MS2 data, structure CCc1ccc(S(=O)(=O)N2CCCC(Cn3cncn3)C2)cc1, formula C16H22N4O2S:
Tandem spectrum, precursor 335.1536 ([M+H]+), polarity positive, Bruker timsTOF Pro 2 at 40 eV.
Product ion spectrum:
strong (>30%): 105.0706 [C8H9+] 169.0325 [C8H9O2S+]
medium (5-30%): 77.0389 [C6H5+] 79.0545 [C6H7+] 96.0814 [C6H10N+] 103.0551 [C8H7+] 133.0768 [C8H9N2+] 212.0745 [C10H14NO2S+] 266.1216 [C14H20NO2S+]
CCS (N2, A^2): 178.8
